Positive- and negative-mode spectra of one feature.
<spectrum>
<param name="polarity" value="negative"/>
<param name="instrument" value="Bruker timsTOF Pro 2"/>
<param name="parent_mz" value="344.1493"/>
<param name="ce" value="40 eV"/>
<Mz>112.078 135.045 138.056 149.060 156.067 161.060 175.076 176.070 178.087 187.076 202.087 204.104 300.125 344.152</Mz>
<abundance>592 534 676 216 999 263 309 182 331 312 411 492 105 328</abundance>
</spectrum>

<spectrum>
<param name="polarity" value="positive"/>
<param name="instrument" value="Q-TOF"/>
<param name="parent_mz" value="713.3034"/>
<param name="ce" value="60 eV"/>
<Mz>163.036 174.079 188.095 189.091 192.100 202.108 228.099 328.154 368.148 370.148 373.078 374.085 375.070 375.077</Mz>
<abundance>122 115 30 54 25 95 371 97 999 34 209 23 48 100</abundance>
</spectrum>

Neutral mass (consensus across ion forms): 345.1566 from 344.1493 as [M-H]-; 345.1571 from 713.3034 as [2M+Na]+
1. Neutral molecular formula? C19H23NO5
2. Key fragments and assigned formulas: from the [2M+Na]+ precursor, 368.148 C19H23NNaO5+, 328.154 C19H22NO4+, 228.099 C12H15NNaO2+, 189.091 C12H13O2+, 163.036 C7H8NaO3+
3. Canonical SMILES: O=C(O)C1CCC(C(=O)N2CCCC2c2cccc3c2OCCO3)C1
